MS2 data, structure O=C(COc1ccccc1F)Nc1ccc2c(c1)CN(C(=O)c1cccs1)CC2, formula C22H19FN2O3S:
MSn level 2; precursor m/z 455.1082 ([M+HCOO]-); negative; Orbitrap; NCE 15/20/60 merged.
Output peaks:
82.996,17.3 <C4H3S-> / 111.025,100.0 <C9H3-> / 194.097,13.5 <C14H12N-> / 333.106,9.8 <C20H17N2OS-> / 351.097,8.1 / 361.102,29.0 <C21H17N2O2S-> / 389.097,22.8 <C22H17N2O3S-> / 409.103,70.7 <C22H18FN2O3S->
